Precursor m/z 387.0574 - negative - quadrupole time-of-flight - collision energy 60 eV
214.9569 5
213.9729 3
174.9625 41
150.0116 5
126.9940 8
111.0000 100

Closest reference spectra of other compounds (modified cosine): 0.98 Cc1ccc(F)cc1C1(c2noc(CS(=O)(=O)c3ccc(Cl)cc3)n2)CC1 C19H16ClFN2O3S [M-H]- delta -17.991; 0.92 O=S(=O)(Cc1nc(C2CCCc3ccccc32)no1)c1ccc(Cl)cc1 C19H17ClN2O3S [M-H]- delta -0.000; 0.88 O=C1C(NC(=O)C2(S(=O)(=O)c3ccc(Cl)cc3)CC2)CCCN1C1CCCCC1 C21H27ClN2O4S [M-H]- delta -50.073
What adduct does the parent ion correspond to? [M-H]-
Monoisotopic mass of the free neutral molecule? 388.0648
Formulas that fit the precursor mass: C19H17ClN2O3S (-0.4 ppm), C18H9FN8S (-2.1 ppm), C14H15Cl2FN6O2 (+7.5 ppm); 208 CHNOPSFCl formulas within 10 ppm
Formula: C19H17ClN2O3S
Identify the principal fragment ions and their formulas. 174.9625 C6H4ClO2S-; 111.0000 C6H4Cl-
What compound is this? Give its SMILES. O=S(=O)(Cc1nc(C2(c3ccccc3)CCC2)no1)c1ccc(Cl)cc1
